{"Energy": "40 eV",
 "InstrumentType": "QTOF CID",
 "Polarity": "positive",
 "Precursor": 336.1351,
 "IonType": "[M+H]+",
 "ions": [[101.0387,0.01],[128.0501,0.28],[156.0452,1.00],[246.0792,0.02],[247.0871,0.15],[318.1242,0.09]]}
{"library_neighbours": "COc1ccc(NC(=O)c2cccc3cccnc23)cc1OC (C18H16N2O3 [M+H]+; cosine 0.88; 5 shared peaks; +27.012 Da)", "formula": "C19H17N3O3", "fragments": "318.1242 C19H16N3O2+; 247.0871 C16H11N2O+; 156.0452 C10H6NO+; 128.0501 C9H6N+", "smiles": "NC(=O)CCOc1ccc(NC(=O)c2cccc3cccnc23)cc1"}
